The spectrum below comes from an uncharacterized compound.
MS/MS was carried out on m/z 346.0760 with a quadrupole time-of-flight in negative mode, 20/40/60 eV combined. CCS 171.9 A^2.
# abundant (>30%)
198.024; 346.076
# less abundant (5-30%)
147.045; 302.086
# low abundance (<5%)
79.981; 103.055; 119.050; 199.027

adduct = [M-H]-
neutral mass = 347.0827
neutral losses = CO2 (carbon dioxide) to 302.086
formula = C17H17NO5S
groups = carboxylic acid; sulfonamide; benzene ring
smiles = O=C(O)c1ccccc1CCNS(=O)(=O)c1ccc2c(c1)CCO2
